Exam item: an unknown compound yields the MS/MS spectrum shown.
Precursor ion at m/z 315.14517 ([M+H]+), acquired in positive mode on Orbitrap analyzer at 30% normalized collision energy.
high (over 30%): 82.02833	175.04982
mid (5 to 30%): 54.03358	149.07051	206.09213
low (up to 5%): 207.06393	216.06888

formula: C16H18N4O3
smiles: c1(C(=O)N(C)Cc2conc2CC)ccc2[nH]c(=O)n(C)c2c1
name: N-[(3-ethyl-1,2-oxazol-4-yl)methyl]-N,3-dimethyl-2-oxo-2,3-dihydro-1H-1,3-benzodiazole-5-carboxamide
